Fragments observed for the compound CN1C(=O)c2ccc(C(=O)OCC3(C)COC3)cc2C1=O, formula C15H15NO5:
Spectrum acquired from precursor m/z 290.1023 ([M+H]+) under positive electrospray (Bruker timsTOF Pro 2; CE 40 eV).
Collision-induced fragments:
s 30-100% at m/z 103.018 [C7H3O+] 160.040 [C9H6NO2+] 188.035 [C10H6NO3+].
m 5-30% at m/z 75.023 [C6H3+] 149.023 [C8H5O3+] 177.018 [C9H5O4+] 206.046 [C10H8NO4+].
Collision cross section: 167.0
